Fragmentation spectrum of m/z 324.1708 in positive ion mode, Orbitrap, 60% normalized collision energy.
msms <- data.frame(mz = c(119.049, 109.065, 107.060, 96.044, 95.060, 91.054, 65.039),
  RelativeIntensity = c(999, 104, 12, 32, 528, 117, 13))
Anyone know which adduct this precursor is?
[M+H]+
Formulas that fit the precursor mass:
C19H21N3O2 (+0.5 ppm), C9H19F2N9O2 (+1.7 ppm), C16H25ClF3N (+2.4 ppm), C14H22ClN7 (+3.1 ppm), C17H26NO3P (-4.7 ppm); 14 CHNOPSFCl formulas within 5 ppm
Elemental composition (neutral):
C19H21N3O2
Predicted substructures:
amide, benzene ring, pyridine, piperidine
So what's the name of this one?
1-(4-methylbenzoyl)-N-(pyridin-4-yl)piperidine-3-carboxamide
Annotated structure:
Cc1ccc(C(=O)N2CCCC(C(=O)Nc3ccncc3)C2)cc1
